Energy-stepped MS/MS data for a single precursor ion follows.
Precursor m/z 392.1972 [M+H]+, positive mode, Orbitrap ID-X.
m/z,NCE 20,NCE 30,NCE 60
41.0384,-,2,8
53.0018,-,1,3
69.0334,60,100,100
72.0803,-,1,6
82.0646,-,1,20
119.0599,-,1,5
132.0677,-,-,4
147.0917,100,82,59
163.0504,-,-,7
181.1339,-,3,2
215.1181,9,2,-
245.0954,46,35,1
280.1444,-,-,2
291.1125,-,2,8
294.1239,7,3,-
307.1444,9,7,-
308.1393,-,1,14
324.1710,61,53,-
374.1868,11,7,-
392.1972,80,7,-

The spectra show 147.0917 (C9H11N2+) as the strongest signal at low energy, with 69.0334 (C4H5O+) taking its place at high energy.
fragments	374.1868 C23H24N3O2+; 324.1710 C19H22N3O2+; 308.1393 C18H18N3O2+; 147.0917 C9H11N2+; 69.0334 C4H5O+
formula	C23H25N3O3
smiles	CCC1=Nc2ccccc2N=C(NC(=O)C2CC2)C1c1ccc(OC)c(OC)c1
